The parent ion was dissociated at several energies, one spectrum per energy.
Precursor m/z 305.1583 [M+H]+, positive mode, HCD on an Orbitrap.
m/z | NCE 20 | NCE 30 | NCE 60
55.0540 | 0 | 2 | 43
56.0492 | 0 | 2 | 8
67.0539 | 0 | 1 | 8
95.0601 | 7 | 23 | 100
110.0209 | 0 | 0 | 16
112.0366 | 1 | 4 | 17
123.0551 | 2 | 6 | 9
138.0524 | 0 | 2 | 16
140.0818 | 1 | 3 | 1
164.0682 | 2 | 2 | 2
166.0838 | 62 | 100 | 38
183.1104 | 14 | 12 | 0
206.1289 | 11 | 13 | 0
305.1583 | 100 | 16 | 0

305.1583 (C13H20F3N4O+) is most intense at low collision energy but is overtaken by 95.0601 (C5H7N2+) at high collision energy.
formula: C13H19F3N4O
smiles: Cn1cc(CC(=O)NC2CCN(CC(F)(F)F)CC2)cn1
